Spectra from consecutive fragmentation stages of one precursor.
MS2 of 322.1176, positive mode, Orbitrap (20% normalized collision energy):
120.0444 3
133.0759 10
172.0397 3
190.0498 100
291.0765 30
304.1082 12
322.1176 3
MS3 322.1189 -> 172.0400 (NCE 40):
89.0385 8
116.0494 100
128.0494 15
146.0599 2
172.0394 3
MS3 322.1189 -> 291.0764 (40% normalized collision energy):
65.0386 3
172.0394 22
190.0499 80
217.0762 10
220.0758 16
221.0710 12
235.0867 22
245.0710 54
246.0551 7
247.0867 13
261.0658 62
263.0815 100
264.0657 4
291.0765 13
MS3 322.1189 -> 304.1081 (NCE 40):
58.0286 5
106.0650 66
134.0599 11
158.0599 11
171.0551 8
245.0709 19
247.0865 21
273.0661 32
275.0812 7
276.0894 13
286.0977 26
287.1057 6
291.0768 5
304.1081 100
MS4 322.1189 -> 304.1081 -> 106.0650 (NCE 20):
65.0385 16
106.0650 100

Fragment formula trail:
C18H16N3O3+ -(C8H10N2O)-> C10H6NO2+
C18H16N3O3+ -(CH5N)-> C17H11N2O3+
C18H16N3O3+ -(H2O)-> C18H14N3O2+ -(C11H6N2O2)-> C7H8N+
{"adduct": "[M+H]+", "formula": "C18H15N3O3", "smiles": "CNC(=O)c1cccc(NC(=O)c2cc3ccccc3[nH]c2=O)c1"}
